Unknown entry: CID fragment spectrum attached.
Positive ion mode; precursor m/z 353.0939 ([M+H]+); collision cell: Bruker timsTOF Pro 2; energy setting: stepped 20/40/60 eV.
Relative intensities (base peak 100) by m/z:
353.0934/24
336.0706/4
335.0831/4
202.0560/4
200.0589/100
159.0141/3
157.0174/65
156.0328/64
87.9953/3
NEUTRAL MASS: 352.0858
FORMULA: C16H18Cl2N4O
RDBE: 9
NAME: 1-(4-chloro-1,5-dimethyl-1H-pyrazole-3-carbonyl)-2-(3-chlorophenyl)piperazine
SMILES: c1ccc(Cl)cc1C1CNCCN1C(=O)c1nn(C)c(C)c1Cl
